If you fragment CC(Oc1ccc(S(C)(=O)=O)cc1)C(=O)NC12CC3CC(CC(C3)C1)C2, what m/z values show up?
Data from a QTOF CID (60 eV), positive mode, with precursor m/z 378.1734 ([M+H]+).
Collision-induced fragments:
<mz>67.055 77.039 79.055 81.070 91.055 93.071 105.070 107.086 135.118</mz>
<intensity>0.039 0.129 0.285 0.106 0.090 0.420 0.022 0.293 1.000</intensity>
<annotation>"C5H7+" "C6H5+" "C6H7+" "C6H9+" "C7H7+" "C7H9+" "C8H9+" "C8H11+" "C10H15+"</annotation>
CCS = 198.8
